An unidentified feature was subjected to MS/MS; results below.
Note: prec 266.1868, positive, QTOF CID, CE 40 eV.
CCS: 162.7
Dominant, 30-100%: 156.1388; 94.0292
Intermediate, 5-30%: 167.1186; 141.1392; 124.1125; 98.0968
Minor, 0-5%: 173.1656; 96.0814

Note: [M+H]+ assumed; M = 266.1868 - 1.0073 = 265.1795 Da.
A 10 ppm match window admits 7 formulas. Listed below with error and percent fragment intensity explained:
C14H23N3O2 +1.9 ppm, 100%
C11H24FN3O3 -2.4 ppm, 69%
C12H28NO3P -4.4 ppm, 63%
The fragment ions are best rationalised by C14H23N3O2 (delta +1.9 ppm, RDBE 5).
Which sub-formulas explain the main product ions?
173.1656 C9H21N2O+, loss of C5H3NO
167.1186 C9H15N2O+, loss of C5H9NO
156.1388 C9H18NO+, loss of C5H6N2O
141.1392 C8H17N2+, loss of C6H7NO2
124.1125 C8H14N+, loss of C6H10N2O2
98.0968 C6H12N+, loss of C8H12N2O2
94.0292 C5H4NO+, loss of C9H20N2O
What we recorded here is N-{[1-(2-methoxyethyl)piperidin-4-yl]methyl}-1H-pyrrole-2-carboxamide, with formula C14H23N3O2 and SMILES COCCN1CCC(CNC(=O)c2ccc[nH]2)CC1.
